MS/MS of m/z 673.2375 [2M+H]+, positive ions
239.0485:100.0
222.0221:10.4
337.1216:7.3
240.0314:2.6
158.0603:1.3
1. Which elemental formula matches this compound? C16H20N2O4S
2. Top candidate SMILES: Cc1nc(S(=O)(=O)NC2(C)CCOCC2)c(-c2ccccc2)o1
3. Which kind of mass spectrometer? Bruker timsTOF Pro 2
4. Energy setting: 40 eV
5. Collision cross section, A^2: 247.0
